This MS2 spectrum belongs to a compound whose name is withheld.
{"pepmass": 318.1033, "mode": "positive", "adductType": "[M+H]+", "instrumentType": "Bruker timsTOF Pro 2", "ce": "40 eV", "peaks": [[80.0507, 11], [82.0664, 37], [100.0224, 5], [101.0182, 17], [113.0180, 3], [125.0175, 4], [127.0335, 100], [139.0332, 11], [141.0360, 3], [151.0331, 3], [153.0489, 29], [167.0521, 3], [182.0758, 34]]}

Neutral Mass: 317.0946
Formula: C14H15N5O2S
Groups: tertiary amine; aniline nitrogen; piperazine; furan; thiazole
Smiles: c1csc(N2CCN(Cc3nc(-c4ccoc4)no3)CC2)n1
Name: 1-{[3-(furan-3-yl)-1,2,4-oxadiazol-5-yl]methyl}-4-(1,3-thiazol-2-yl)piperazine
